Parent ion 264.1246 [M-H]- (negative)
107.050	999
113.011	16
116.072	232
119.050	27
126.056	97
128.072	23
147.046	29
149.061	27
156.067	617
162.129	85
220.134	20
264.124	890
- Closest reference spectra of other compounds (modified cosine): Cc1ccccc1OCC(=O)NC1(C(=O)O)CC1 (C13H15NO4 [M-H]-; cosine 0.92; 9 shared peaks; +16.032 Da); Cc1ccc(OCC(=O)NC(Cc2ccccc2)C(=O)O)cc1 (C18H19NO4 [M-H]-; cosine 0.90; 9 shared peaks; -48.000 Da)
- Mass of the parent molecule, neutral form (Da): 265.1314
- Which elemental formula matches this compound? C14H19NO4
- Which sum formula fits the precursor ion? C14H18NO4-
- What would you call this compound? 3-methyl-2-[2-(2-methylphenoxy)acetamido]butanoic acid
- Proposed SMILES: Cc1ccccc1OCC(=O)NC(C(=O)O)C(C)C
- MS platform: Bruker timsTOF Pro 2
- Energy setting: 20 eV
- CCS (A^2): 165.6
